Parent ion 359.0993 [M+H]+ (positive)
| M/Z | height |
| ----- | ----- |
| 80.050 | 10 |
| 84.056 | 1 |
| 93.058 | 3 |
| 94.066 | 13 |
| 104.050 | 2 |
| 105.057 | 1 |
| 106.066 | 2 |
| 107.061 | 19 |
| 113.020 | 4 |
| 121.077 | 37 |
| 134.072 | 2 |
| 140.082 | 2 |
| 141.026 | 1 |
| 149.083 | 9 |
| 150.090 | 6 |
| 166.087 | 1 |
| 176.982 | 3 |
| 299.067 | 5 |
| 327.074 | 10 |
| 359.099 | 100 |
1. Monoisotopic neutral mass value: 358.0911
2. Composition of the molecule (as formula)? C14H16F2N4O3S
3. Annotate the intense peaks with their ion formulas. 327.074 C13H13F2N4O2S+; 113.020 C6H3F2+; 107.061 C6H7N2+; 80.050 C5H6N+
4. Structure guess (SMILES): n1nn(C)cc1C1CN(S(=O)(=O)c2cccc(F)c2F)CC1OC
5. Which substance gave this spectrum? 4-[(3S,4S)-1-(2,3-difluorobenzenesulfonyl)-4-methoxypyrrolidin-3-yl]-1-methyl-1H-1,2,3-triazole
6. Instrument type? Bruker timsTOF Pro 2
7. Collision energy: 20/40/60 eV combined
8. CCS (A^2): 175.3
